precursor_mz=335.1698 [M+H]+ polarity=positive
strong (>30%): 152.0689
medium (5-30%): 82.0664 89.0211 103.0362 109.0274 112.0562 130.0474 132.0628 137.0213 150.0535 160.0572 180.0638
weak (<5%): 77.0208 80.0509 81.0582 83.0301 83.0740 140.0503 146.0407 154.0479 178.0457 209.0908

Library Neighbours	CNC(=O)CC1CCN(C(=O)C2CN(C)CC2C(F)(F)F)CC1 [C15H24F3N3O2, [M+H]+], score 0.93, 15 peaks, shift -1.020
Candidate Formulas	C14H21F3N4O2 (+2.6 ppm), C12H18N10O2 (+3.3 ppm), C9H22ClF3N8 (+5.1 ppm), C13H23FN4O5 (-8.2 ppm), C12H20F6N4 (+9.9 ppm); 37 CHNOPSFCl formulas within 10 ppm
Formula	C14H21F3N4O2
Smiles	CC(C)c1noc(CCNC(=O)C2CN(C)CC2C(F)(F)F)n1
Instrument	Bruker timsTOF Pro 2
Collision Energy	60 eV
Ccs	174.0
